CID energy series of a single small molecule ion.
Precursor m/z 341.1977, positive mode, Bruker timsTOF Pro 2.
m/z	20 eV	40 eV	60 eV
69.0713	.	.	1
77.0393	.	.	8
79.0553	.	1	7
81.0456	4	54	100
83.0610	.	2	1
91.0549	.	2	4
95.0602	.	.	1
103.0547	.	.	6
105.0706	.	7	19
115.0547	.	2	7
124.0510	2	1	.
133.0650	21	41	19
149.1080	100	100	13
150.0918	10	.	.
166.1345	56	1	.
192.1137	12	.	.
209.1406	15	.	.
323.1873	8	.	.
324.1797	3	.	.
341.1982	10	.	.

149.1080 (C9H13N2+) rules the low-energy spectrum, and 81.0456 (C4H5N2+) rules the high-energy one.
Adduct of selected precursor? [M+H]+
Fragment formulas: 209.1406 C10H17N4O+, 192.1137 C10H14N3O+, 166.1345 C9H16N3+, 149.1080 C9H13N2+, 133.0650 C9H9O+, 105.0706 C8H9+, 81.0456 C4H5N2+
From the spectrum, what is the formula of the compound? C19H24N4O2
Connectivity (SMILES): O=C(NCc1ccn(C2CCCC2)n1)NC1c2ccccc2CC1O
